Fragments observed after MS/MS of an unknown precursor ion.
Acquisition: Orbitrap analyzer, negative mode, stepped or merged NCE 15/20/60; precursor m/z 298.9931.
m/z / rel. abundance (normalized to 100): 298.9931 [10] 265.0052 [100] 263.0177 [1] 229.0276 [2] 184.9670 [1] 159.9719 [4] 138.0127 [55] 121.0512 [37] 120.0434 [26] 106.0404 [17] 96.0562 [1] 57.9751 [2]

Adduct [M-H]- -> M = 298.9931 + 1.0073 = 300.0004 Da
Of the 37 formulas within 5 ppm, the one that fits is C11H10Cl2N4S (+0.2 ppm, RDBE 8).
Fragment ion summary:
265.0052 C11H7Cl2N4-, loss of hydrogen sulfide (H2S)
138.0127 C5H4N3S-, loss of C6H5Cl2N
121.0512 C5H5N4-, loss of C6H4Cl2S
120.0434 C5H4N4-, loss of C6H5Cl2S
106.0404 C5H4N3-, loss of C6H5Cl2NS
Substructure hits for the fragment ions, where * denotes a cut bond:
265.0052 *C(Nc1cc(Cl)ccc1Cl)Nc1cc(C)nn1*
138.0127 *C1Nc2cc(C)nn2S1
ID: Cc1cc2n(n1)SC(Nc1cc(Cl)ccc1Cl)N2  FORMULA: C11H10Cl2N4S
Isomeric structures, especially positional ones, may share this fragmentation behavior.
